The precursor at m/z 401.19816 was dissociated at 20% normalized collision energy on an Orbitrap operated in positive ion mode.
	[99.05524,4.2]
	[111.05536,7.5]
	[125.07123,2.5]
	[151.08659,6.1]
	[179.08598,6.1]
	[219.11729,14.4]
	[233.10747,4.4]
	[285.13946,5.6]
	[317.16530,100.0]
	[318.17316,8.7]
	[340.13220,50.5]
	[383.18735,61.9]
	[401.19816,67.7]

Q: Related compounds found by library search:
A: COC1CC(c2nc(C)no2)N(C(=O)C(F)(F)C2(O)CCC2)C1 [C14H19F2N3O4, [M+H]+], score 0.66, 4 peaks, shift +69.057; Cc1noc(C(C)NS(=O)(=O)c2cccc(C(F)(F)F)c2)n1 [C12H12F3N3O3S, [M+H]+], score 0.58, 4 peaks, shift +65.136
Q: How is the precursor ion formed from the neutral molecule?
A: [M+H]+
Q: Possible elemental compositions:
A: C13H27ClF2N8O2 (-1.2 ppm), C24H24N4O2 (+2.4 ppm), C17H34Cl2N2O4 (+3.3 ppm); 47 CHNOPSFCl formulas within 5 ppm
Q: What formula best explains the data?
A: C24H24N4O2
Q: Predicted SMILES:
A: Cc1[nH]nc2c1C(c1cc(CO)cc(-c3ccccc3)c1)(C(C)C)C(C#N)=C(N)O2
Q: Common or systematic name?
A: SHIN1
